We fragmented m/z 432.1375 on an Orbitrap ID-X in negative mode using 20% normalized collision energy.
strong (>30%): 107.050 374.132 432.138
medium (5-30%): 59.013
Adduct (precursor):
[M-H]-
What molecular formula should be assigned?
C24H23N3O3S
Formula, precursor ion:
C24H22N3O3S-
Report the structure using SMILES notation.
CCN1C(=O)c2cccnc2Sc2cc(CNC(=O)COc3cccc(C)c3)ccc21
Compound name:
N-[(6-ETHYL-5-OXO-5,6-DIHYDROPYRIDO[2,3-B][1,5]BENZOTHIAZEPIN-9-YL)METHYL]-2-(3-METHYLPHENOXY)ACETAMIDE
